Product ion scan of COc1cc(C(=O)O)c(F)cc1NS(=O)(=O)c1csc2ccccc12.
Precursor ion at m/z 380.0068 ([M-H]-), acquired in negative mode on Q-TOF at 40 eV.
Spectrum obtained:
msms:
  380.007: 12.3  # C16H11FNO5S2-
  363.976: 6.4  # C15H7FNO5S2-
  301.022: 43.6
  300.014: 11.3
  257.031: 80.2
  256.041: 13.6
  256.024: 100.0
  240.029: 26.8
  237.026: 41.1
  236.017: 5.8
  225.026: 16.2
  224.052: 22.7
  212.052: 37.8
  196.974: 19.4  # C8H5O2S2-
  134.009: 11.3
  133.012: 37.3
CCS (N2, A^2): 179.2
